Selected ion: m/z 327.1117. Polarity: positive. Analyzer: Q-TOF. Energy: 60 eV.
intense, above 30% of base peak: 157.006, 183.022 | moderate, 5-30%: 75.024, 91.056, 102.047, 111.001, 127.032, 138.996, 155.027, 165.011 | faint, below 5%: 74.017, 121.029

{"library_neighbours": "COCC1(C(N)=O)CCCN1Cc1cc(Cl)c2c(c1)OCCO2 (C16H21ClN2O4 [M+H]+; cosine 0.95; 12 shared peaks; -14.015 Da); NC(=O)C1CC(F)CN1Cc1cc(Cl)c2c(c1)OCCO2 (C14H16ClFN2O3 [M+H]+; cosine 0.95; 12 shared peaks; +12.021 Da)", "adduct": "[M+H]+", "candidate_formulas": "C16H15ClN6 (-0.8 ppm), C15H19ClN2O4 (+3.3 ppm), C18H15FN2O3 (-6.9 ppm), C11H15FN8OS (-9.0 ppm), C8H15F5N4O4 (+9.4 ppm); 66 CHNOPSFCl formulas within 10 ppm", "formula": "C15H19ClN2O4", "diagnostic_ions": "91.056 = benzyl/tropylium", "smiles": "O1CCOc2cc(CN3CCCC(O)(C(N)=O)C3)cc(Cl)c21"}
